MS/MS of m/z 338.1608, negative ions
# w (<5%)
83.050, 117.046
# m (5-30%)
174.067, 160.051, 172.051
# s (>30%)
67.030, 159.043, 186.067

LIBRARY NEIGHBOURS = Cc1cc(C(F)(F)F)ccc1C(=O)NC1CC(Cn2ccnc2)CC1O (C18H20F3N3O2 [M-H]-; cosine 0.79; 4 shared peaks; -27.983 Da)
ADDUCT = [M-H]-
FORMULA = C18H21N5O2
PRECURSOR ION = C18H20N5O2-
FRAGMENTS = 186.067 C10H8N3O-; 159.043 C8H5N3O-; 67.030 C3H3N2-
RDBE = 11
SMILES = COc1cccc2c(NC3CC(Cn4ccnc4)CC3O)ncnc12
INSTRUMENT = Orbitrap ID-X
COLLISION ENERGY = NCE 60
